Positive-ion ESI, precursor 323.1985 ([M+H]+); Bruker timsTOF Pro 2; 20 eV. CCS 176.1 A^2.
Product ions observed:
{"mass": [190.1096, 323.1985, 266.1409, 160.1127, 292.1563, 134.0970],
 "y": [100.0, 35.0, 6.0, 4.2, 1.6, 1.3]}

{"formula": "C18H22N6", "smiles": "CCn1cnc2c(N3CCN(C)CC3c3ccccc3)ncnc21"}
